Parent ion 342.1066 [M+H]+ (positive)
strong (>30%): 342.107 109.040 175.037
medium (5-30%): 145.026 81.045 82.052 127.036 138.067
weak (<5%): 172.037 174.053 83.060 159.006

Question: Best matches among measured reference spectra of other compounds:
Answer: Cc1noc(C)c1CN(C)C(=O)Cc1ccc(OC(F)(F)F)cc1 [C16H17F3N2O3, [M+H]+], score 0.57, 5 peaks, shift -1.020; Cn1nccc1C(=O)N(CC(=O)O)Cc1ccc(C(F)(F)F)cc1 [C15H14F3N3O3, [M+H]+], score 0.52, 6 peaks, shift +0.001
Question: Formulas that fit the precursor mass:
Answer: C17H18ClF2NO2 (-0.3 ppm), C9H20Cl2F3N5O (-1.1 ppm), C18H16FN3OS (-1.4 ppm), C15H14F3N3O3 (+1.8 ppm), C12H23NO6S2 (+7.8 ppm); 79 CHNOPSFCl formulas within 10 ppm
Question: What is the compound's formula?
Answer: C15H14F3N3O3
Question: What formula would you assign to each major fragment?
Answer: 175.037 C8H6F3O+; 172.037 C8H5F3N+; 145.026 C7H4F3+; 138.067 C6H8N3O+; 127.036 C7H5F2+; 109.040 C5H5N2O+; 82.052 C4H6N2+; 81.045 C4H5N2+
Question: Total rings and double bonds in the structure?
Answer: 9
Question: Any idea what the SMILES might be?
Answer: COC(=O)C(c1cc(F)c(F)c(F)c1)N(C)C(=O)c1ccnn1C
Question: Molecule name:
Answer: methyl 2-[N-methyl-1-(1-methyl-1H-pyrazol-5-yl)formamido]-2-(3,4,5-trifluorophenyl)acetate
Question: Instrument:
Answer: Bruker timsTOF Pro 2
Question: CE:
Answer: 20/40/60 eV combined
Question: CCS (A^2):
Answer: 176.6
